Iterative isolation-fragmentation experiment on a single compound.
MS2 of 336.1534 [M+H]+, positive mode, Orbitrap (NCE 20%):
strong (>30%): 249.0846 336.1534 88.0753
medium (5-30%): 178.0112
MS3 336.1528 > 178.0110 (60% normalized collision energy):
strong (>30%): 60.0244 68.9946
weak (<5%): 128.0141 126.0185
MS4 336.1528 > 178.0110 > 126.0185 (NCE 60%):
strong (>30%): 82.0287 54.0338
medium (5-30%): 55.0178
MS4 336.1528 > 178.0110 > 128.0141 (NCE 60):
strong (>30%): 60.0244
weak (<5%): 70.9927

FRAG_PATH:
C14H21F3N3O3+ -(C8H18N2O)-> C6H3F3NO2+ -(CF2)-> C5H3FNO2+
{"formula": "C14H20F3N3O3", "smiles": "Cc1noc(C(F)(F)F)c1C(=O)NCC(C)(C)N1CCOCC1"}
